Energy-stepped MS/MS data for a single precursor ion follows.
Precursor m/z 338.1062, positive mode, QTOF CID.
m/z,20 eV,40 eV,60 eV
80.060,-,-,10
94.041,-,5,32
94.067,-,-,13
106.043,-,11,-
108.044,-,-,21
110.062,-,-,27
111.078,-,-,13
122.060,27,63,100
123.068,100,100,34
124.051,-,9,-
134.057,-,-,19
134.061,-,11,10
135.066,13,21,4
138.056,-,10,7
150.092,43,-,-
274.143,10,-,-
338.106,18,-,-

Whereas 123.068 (C7H9NO+) is the most intense fragment under gentle conditions, 122.060 (C7H8NO+) prevails under harsh ones.
Q: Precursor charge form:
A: [M+H]+
Q: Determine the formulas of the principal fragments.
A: 123.068 C7H9NO+; 122.060 C7H8NO+; 111.078 C7H11O+; 108.044 C6H6NO+; 106.043 C7H6O+; 94.041 C6H6O+; 80.060 C6H8+
Q: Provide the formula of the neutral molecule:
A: C16H19NO5S
Q: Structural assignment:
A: COc1ccc(OCCS(=O)(=O)N(C)c2ccc(O)cc2)cc1
